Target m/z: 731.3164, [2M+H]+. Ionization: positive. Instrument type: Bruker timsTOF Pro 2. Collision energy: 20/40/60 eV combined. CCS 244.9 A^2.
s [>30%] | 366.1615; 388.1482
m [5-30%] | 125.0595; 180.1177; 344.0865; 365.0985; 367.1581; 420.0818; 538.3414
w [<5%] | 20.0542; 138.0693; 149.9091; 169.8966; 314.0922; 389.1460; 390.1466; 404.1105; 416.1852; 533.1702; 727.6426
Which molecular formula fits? C21H20FN3O2
Functional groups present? amide, benzene ring, pyrrolidine, aryl fluoride
Output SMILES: O=C(Cc1n[nH]c(=O)c2ccccc12)N1CCCC1Cc1cccc(F)c1
